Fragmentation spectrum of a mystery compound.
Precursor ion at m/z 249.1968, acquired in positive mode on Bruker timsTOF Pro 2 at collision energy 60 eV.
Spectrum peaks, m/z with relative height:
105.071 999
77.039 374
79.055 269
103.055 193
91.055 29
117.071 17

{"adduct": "[M+H]+", "formula": "C15H24N2O", "rdbe": "5", "smiles": "Cc1ccc(CC(C)N(C)C(=O)CCCN)cc1"}
